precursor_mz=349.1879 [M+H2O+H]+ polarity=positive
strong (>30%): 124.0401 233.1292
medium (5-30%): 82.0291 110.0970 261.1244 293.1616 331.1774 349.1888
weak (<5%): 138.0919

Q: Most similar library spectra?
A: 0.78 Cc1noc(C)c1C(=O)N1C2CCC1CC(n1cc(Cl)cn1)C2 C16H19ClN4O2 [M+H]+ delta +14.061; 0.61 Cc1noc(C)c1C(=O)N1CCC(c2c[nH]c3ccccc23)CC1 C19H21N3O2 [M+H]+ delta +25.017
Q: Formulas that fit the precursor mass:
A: C17H22N4O3 (+2.6 ppm), C9H27ClN8OS (-5.0 ppm), C12H23ClN8O (+5.2 ppm), C17H25ClF2N2 (+8.0 ppm); 38 CHNOPSFCl formulas within 10 ppm
Q: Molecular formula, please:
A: C17H22N4O3
Q: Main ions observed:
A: 331.1774 C17H23N4O3+, 233.1292 C13H17N2O2+, 124.0401 C6H6NO2+, 110.0970 C7H12N+, 82.0291 C4H4NO+
Q: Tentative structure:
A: CCc1nnc(C23CCCC2CN(C(=O)c2nc(C)oc2C)C3)o1
Q: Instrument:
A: Bruker timsTOF Pro 2
Q: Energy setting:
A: stepped 20/40/60 eV
Q: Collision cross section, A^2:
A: 180.1
